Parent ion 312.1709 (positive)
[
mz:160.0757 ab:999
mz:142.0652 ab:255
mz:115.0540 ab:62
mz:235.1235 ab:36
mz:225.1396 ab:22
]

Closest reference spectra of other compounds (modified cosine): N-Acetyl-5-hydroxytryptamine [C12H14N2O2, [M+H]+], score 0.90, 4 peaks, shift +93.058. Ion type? [M+H]+. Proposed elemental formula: C18H21N3O2. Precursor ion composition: C18H22N3O2+. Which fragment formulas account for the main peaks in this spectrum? 235.1235 C16H15N2+, 142.0652 C10H8N+. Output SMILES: CNC(=O)C1(NC(=O)c2cc(C)c3ccccc3n2)CCCC1. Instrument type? Orbitrap ID-X. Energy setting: 60% (normalized).
